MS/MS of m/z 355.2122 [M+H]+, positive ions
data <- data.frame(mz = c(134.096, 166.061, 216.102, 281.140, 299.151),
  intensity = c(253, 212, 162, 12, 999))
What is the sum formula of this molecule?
C20H26N4O2
Neutral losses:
C4H8 (butene) to 299.151
Structure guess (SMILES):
Cc1cccc(N2CC(C(=O)Nc3ccnn3C(C)(C)C)CC2=O)c1C
Instrument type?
Orbitrap ID-X
Which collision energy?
NCE 15
